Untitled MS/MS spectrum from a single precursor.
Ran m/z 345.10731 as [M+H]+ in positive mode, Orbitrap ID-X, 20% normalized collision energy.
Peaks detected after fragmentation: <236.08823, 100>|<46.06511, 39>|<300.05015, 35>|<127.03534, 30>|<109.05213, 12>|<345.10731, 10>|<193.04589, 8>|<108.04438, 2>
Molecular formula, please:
C15H18F2N2O3S
2D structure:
CN(C)C(CNS(=O)(=O)Cc1cc(F)ccc1F)c1ccco1
